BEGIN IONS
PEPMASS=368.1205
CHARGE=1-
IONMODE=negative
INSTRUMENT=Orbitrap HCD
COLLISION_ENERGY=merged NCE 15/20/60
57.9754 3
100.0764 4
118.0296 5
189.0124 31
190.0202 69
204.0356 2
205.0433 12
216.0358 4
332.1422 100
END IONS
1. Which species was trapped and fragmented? [M+Cl]-
2. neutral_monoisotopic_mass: 333.1511
3. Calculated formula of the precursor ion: C17H23ClN3O2S-
4. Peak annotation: 332.1422 C17H22N3O2S-, 189.0124 C9H5N2OS-, 100.0764 C5H10NO-
5. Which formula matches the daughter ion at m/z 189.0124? C9H5N2OS-
6. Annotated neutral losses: ClH (hydrogen chloride) to 332.1422
7. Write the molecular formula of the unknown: C17H23N3O2S
8. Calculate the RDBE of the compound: 8
9. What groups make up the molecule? amide; methoxy; thioether; benzene ring; imidazole
10. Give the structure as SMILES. COc1ccc(-c2cnc(SCCNC(=O)C(C)(C)C)[nH]2)cc1
